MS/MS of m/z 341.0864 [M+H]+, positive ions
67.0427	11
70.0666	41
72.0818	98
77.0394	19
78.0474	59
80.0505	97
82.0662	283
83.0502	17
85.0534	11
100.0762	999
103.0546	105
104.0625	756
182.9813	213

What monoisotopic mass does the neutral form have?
340.0786
Determine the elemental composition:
C15H21BrN2O2
Precursor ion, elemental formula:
C15H22BrN2O2+
Degrees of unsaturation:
6
Compound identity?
(2R,3S)-N-[2-(4-bromophenyl)ethyl]-N,2-dimethylmorpholine-3-carboxamide
2D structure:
CC1OCCNC1C(=O)N(C)CCc1ccc(Br)cc1
Which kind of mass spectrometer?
Bruker timsTOF Pro 2
Which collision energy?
60 eV
Collision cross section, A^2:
162.6
